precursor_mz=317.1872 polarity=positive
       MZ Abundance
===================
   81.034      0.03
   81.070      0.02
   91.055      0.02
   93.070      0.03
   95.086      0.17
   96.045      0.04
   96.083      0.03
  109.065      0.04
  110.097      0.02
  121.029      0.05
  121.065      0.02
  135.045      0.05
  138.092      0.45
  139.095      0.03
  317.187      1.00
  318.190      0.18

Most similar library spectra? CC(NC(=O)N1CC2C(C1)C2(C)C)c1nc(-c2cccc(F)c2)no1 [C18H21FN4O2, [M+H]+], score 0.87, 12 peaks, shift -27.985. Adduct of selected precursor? [M+H]+. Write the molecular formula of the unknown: C18H24N2O3. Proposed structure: CC1(C)C2CN(C(=O)NCCC3COc4ccccc4O3)CC21. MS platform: Bruker timsTOF Pro 2. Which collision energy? 20/40/60 eV combined. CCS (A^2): 177.9.
